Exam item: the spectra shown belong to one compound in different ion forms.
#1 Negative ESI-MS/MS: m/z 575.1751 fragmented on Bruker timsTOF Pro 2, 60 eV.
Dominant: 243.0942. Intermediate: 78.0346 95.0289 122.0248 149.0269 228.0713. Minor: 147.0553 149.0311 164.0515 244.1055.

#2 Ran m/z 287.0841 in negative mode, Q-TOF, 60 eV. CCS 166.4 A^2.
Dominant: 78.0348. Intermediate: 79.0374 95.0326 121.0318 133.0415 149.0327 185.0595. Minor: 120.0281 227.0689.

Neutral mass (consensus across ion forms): 288.0912 from 575.1751 as [2M-H]-, 288.0914 from 287.0841 as [M-H]-
Formula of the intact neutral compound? C15H13FN2O3. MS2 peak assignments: from the [2M-H]- precursor, 243.0942 C14H12FN2O-, 122.0248 C6H4NO2-, 95.0289 C6H4F-, 78.0346 C5H4N-. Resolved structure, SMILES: CC(NC(=O)c1ccnc(C(=O)O)c1)c1ccc(F)cc1.
